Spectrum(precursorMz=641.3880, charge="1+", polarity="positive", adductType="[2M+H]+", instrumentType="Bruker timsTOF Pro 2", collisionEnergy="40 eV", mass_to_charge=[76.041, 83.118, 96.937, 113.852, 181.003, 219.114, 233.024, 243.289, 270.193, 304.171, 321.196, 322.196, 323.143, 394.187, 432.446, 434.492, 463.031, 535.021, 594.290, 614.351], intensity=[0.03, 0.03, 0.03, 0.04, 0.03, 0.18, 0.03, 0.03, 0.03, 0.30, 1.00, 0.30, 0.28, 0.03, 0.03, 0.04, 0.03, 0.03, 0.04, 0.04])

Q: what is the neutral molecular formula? C18H25FN2O2. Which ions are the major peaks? 304.171 C18H23FNO2+. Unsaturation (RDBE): 7. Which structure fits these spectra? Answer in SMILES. Cc1c(F)cccc1C(=O)N1CCC(C2CC(N)CCO2)CC1.
